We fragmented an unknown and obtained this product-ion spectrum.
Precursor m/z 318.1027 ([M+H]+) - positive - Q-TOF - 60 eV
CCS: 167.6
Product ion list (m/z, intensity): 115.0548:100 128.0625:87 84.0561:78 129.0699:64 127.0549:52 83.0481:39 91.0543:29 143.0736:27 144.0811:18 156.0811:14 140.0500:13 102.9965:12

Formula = C14H15N5O2S
Smiles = Cn1cnnc1S(=O)(=O)N1CC(C#N)C(c2ccccc2)C1
